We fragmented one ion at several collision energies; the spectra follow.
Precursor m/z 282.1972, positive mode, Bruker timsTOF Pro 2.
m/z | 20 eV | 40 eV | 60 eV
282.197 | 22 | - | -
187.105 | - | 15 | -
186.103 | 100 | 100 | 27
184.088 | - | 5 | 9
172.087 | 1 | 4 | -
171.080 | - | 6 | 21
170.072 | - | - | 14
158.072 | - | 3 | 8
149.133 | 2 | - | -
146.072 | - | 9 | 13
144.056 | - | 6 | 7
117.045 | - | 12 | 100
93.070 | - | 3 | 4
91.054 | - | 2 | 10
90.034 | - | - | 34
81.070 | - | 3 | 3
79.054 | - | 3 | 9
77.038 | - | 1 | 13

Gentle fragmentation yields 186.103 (C11H12N3+) as the main ion, while stronger fragmentation makes 117.045 (C7H5N2+) the main ion.
adduct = [M+H-H2O]+
fragments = 186.103 C11H12N3+; 171.080 C10H9N3+; 170.072 C10H8N3+; 146.072 C8H8N3+; 117.045 C7H5N2+; 91.054 C7H7+; 90.034 C6H4N+; 77.038 C6H5+
formula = C18H25N3O
smiles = Cc1ccc(N2CCCC2C2CCCCC2(C)O)nc1C#N
